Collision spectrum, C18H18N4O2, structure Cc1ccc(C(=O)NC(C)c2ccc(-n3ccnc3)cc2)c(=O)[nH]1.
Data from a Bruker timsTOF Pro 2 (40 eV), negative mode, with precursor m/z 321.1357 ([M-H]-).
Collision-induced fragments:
{"data": [[321.136,48],[306.113,66],[303.125,11],[288.103,25],[197.060,7],[177.067,4],[151.051,8],[143.062,47],[135.032,37],[133.041,7],[108.046,100],[107.038,95]]}
